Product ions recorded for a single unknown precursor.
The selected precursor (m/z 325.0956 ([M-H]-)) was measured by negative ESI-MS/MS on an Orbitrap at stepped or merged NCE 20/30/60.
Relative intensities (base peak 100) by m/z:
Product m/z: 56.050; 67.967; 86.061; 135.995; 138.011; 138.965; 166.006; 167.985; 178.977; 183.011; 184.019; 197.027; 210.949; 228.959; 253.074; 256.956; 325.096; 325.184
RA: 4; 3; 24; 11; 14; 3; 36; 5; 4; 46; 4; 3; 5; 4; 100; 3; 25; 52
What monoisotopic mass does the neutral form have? 326.1033
Elemental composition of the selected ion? C15H18ClN2O4-
Which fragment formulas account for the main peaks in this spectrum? 253.074 C12H14ClN2O2-, 166.006 C8H5ClNO-, 138.011 C7H5ClN-, 135.995 C7H3ClN-, 86.061 C4H8NO-, 56.050 C3H6N-
m/z 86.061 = C4H8NO-
Which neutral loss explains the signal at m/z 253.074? C3H4O2
Top-ranked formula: C15H19ClN2O4
Degrees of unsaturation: 7
Contained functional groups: carboxylic acid, urea, benzene ring, morpholine, aryl chloride
Best-matching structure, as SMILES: O=C(O)CCN(Cc1ccc(Cl)cc1)C(=O)N1CCOCC1
